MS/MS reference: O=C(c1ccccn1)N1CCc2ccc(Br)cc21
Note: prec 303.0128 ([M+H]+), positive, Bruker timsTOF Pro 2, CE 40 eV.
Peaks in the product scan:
[78.035,100]
[106.030,13]
[117.058,4]
[146.061,2]
[223.087,8]
[224.095,8]
CCS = 160.0
